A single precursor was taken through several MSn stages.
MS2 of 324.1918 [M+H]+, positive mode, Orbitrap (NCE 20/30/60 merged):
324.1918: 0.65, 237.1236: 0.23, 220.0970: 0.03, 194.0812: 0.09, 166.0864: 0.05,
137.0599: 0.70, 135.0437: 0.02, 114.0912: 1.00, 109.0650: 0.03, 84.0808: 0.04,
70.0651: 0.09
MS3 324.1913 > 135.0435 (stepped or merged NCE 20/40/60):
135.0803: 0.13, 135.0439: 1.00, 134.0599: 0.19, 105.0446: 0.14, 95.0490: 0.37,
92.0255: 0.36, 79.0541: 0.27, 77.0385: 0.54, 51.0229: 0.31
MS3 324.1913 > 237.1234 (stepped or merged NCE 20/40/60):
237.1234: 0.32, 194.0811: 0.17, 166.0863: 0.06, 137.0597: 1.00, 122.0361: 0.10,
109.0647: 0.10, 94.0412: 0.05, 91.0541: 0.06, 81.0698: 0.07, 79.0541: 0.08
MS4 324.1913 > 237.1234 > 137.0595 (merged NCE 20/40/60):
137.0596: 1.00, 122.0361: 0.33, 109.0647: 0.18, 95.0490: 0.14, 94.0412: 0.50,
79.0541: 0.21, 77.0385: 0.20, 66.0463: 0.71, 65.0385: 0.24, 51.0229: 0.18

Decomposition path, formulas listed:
C16H26N3O4+ -(C8H19N3O2)-> C8H7O2+
C16H26N3O4+ -(C4H9NO)-> C12H17N2O3+ -(C4H8N2O)-> C8H9O2+
FORMULA	C16H25N3O4
SMILES	COc1cccc(CNCCN2CCOCC2)c1OCC(N)=O
NAME	2-[2-methoxy-6-({[2-(morpholin-4-yl)ethyl]amino}methyl)phenoxy]acetamide
